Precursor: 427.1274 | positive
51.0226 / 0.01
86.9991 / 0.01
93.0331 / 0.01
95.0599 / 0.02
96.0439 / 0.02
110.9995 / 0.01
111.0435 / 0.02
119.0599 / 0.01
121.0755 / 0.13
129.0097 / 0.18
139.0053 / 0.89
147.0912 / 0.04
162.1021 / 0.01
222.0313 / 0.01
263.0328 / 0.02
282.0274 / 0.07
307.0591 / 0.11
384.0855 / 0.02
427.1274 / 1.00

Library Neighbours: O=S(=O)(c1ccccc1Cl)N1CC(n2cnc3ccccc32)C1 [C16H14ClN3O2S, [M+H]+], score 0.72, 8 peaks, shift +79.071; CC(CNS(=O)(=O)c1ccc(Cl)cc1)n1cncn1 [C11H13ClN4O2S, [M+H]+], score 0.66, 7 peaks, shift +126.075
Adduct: [M+H]+
Formula: C20H19ClN6O3
Fragments: 307.0591 C13H12ClN4O3+; 147.0912 C9H11N2+; 121.0755 C7H9N2+
Smiles: Cn1c(=O)c(C(=O)N2CCN(c3ccccn3)CC2)nn(-c2ccc(Cl)cc2)c1=O
Instrument: Orbitrap ID-X
Collision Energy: stepped or merged NCE 15/20/45/60
